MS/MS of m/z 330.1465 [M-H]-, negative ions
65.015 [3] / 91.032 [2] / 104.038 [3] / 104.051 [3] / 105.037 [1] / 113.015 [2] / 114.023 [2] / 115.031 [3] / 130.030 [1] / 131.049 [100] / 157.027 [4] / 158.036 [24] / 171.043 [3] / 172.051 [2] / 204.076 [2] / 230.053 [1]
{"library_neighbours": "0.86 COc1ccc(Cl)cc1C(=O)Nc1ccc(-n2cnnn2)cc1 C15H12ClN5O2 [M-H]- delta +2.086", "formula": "C17H21N3O4", "precursor_ion": "C17H20N3O4-", "groups": "ester; amide; pyridine; pyrazole", "smiles": "CCOC(=O)c1cnn2ccc(NC(=O)CCC3CCCO3)cc12", "instrument": "Bruker timsTOF Pro 2", "collision_energy": "60 eV", "ccs": "184.3"}
